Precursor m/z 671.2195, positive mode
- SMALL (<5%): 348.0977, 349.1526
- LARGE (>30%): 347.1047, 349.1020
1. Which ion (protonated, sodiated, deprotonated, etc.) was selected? [2M+Na]+
2. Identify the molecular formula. C15H18ClFN4O
3. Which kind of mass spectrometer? Bruker timsTOF Pro 2
4. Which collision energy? 20 eV
5. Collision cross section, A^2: 248.1
